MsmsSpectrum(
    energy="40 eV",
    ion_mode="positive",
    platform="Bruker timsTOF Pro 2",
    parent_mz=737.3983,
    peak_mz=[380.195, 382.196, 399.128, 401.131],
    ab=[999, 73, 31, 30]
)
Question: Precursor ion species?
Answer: [2M+Na]+
Question: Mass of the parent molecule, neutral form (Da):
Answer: 357.2052
Question: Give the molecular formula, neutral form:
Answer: C20H27N3O3
Question: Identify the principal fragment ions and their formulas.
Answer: 380.195 C20H27N3NaO3+
